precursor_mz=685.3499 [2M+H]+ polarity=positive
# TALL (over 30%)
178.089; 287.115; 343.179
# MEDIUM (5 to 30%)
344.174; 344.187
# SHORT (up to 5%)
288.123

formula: C15H26N4O3S
smiles: CC(C)(C)n1cc(NC(=O)N2CCC(C)(C)S(=O)(=O)CC2)cn1
instrument: Bruker timsTOF Pro 2
collision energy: 40 eV
ccs: 248.1
